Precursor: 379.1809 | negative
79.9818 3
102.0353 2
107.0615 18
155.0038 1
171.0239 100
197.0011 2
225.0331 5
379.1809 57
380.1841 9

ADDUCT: [M-H]-
NEUTRAL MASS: 380.1882
CANDIDATE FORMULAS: C18H28N4O3S (-0.1 ppm), C11H25FN10O2S (+4.0 ppm), C18H28F4N2S (-7.2 ppm), C12H26FN8O3P (+8.5 ppm); 66 CHNOPSFCl formulas within 10 ppm
FORMULA: C18H28N4O3S
FRAGMENTS: 225.0331 C9H9N2O3S-, 107.0615 C6H7N2-
SMILES: NS(=O)(=O)c1cccc(NC(=O)CCN2CCC(N3CCCC3)CC2)c1
INSTRUMENT: Bruker timsTOF Pro 2
COLLISION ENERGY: 40 eV
CCS: 201.5
